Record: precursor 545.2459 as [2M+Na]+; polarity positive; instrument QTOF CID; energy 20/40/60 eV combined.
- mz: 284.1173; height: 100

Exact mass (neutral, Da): 261.1277. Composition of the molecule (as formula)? C14H16FN3O.
